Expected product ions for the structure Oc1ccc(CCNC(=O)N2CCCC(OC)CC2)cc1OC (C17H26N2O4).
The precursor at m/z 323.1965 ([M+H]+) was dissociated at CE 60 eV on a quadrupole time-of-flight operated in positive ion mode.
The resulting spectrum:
over 30%:
91.0543,98.0965,102.0550,79.0544,81.0700
5 to 30%:
119.0499,77.0391,96.0810,136.0515,70.0649,69.0701,151.0754
Collision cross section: 174.3
